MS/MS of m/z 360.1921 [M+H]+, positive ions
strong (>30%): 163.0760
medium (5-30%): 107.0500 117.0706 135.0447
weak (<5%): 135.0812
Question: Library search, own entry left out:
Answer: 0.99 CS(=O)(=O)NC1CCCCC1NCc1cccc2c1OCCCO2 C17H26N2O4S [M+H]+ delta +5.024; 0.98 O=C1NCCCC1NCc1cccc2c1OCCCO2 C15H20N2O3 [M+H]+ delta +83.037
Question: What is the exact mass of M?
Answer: 359.1845
Question: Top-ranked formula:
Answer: C19H25N3O4
Question: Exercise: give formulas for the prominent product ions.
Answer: 163.0760 C10H11O2+, 135.0447 C8H7O2+, 117.0706 C9H9+, 107.0500 C7H7O+
Question: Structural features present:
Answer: alcohol, tertiary amine, benzene ring, piperidine
Question: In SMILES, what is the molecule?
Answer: Cc1noc(CC2(O)CCCN(Cc3cccc4c3OCCCO4)C2)n1
Question: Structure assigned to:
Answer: 1-[(3,4-dihydro-2H-1,5-benzodioxepin-6-yl)methyl]-3-[(3-methyl-1,2,4-oxadiazol-5-yl)methyl]piperidin-3-ol
Question: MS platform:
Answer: Bruker timsTOF Pro 2
Question: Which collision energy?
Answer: 40 eV
Question: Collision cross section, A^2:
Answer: 180.8
